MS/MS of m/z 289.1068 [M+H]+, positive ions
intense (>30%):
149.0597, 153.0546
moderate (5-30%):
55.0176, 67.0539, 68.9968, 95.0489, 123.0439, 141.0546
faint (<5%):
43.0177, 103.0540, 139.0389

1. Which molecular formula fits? C16H16O5
2. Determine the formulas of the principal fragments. 153.0546 C8H9O3+, 149.0597 C9H9O2+, 141.0546 C7H9O3+, 95.0489 C6H7O+, 67.0539 C5H7+
3. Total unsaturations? 9
4. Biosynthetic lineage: Shikimates and Phenylpropanoids; Flavonoids; Chalcones
5. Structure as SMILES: COc1cc(O)cc(O)c1CCC(=O)c1ccc(O)cc1
6. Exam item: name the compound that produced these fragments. Loureirin D
7. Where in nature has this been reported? Dracaena cochinchinensis
8. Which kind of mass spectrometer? Orbitrap ID-X
9. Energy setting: NCE 15/20/60 merged
